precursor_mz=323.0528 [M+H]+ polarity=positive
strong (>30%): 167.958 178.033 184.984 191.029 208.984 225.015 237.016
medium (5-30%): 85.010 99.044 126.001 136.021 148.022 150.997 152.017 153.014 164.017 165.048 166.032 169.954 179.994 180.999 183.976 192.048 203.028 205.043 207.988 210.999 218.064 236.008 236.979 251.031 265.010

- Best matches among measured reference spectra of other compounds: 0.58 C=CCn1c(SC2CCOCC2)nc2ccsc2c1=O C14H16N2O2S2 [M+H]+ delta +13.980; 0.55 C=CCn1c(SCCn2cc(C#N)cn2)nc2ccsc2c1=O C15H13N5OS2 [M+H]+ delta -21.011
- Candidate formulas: C14H14N2O3S2 (+2.9 ppm), C10H18F3O2PS2 (+5.4 ppm), C9H14F3O7P (+8.1 ppm), C12H5F3N6O2 (+9.1 ppm), C8H19O9PS (-10.0 ppm); 102 CHNOPSFCl formulas within 10 ppm
- Molecular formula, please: C14H14N2O3S2
- What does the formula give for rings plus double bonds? 9
- Identify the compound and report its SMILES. C=CCn1c(SC2CC(C)OC2=O)nc2ccsc2c1=O
- MS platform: Bruker timsTOF Pro 2
- Energy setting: 40 eV
- Collision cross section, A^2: 167.2
